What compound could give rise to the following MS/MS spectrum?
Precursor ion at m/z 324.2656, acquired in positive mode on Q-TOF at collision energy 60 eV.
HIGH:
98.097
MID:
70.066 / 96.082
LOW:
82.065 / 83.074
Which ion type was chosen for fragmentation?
[M+H]+
Determine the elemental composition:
C18H33N3O2
Predicted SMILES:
CN1CCCC(N2CCN(C(=O)CC3(O)CCCCC3)CC2)C1
